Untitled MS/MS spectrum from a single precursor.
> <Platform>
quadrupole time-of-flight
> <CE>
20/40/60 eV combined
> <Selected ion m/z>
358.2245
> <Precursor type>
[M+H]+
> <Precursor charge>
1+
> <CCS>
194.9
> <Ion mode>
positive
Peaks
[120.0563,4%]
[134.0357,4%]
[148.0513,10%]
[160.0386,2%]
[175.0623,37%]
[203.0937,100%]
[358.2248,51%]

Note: [M+H]+ assumed; M = 358.2245 - 1.0073 = 357.2172 Da.
29 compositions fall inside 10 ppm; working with C19H27N5O2 (+2.1 ppm; RDBE 9).
Fragments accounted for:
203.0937 C10H11N4O+, loss of C9H17NO
175.0623 C8H7N4O+, loss of C11H21NO
148.0513 C7H6N3O+, loss of C12H22N2O
134.0357 C6H4N3O+, loss of C13H24N2O
120.0563 C6H6N3+, loss of C13H22N2O2
Substructures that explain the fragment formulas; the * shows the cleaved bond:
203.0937 *C(=O)c1cn(CC)nc1-c1cnn(C)c1
175.0623 *C(=O)c1cn(*)nc1-c1cnn(C)c1
The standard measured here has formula C19H27N5O2 and structure CCOC1CC2(CCN(C(=O)c3cn(CC)nc3-c3cnn(C)c3)C2)C1.
